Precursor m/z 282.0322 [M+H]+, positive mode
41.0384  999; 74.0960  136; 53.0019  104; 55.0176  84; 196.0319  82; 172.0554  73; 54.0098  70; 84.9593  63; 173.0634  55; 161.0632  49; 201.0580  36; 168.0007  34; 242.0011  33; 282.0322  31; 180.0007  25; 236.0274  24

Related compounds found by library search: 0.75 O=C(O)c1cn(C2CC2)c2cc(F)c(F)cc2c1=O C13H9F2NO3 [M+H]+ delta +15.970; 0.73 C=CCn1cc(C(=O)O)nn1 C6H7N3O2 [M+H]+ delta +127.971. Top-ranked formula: C13H9ClFNO3. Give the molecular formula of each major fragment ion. 201.0580 C12H8FNO+; 196.0319 C10H8ClFN+; 173.0634 C11H8FN+; 172.0554 C11H7FN+; 41.0384 C3H5+. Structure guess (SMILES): O=C(O)c1cn(C2CC2)c2cc(Cl)c(F)cc2c1=O. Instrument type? Orbitrap ID-X. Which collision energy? 60% (normalized).
